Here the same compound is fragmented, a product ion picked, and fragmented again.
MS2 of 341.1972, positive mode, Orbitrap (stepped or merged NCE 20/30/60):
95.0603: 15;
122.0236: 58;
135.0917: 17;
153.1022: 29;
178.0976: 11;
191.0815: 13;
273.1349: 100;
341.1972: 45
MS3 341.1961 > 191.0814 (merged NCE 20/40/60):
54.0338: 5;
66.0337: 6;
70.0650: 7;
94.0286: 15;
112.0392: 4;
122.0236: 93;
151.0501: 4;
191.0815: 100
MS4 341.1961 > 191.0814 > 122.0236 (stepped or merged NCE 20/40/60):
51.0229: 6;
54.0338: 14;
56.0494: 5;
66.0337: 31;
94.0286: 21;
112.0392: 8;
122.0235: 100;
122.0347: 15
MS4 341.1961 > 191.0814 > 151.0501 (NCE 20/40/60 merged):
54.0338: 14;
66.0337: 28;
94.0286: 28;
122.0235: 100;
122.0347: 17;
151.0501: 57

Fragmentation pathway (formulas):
C19H25N4O2+ -(C9H14N2)-> C10H11N2O2+ -(C4H7N)-> C6H4NO2+
C19H25N4O2+ -(C9H14N2)-> C10H11N2O2+ -(C3H4)-> C7H7N2O2+
Which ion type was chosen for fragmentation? [M+H]+. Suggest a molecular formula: C19H24N4O2. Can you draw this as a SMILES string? Cc1cnn(CC2CN(C(=O)c3ccc(OC4CCCC4)nc3)C2)c1.
